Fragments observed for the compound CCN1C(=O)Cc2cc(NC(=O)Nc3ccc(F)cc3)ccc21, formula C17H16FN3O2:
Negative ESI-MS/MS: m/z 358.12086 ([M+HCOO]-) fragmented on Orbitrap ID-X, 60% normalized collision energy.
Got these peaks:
over 30%: [110.04057 [C6H5FN-],146.04776 [C8H6N2O-],175.08684 [C10H11N2O-]]
5 to 30%: [173.03484 [C9H5N2O2-],201.06607 [C11H9N2O2-]]
up to 5%: [44.99768,172.02716 [C9H4N2O2-]]
